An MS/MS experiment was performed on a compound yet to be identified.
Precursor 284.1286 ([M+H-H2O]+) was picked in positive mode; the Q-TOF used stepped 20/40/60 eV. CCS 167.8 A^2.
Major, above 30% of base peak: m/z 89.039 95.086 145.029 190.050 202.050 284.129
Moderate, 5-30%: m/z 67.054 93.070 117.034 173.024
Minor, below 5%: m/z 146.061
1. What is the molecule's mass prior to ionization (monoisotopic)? 301.1314
2. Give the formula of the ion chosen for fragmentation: C17H18NO3+
3. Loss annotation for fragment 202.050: C6H10
4. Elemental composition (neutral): C17H19NO4
5. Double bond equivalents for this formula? 9
6. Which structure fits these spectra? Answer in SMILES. O=C(NCC1CCCC(O)C1)c1cc2ccccc2c(=O)o1
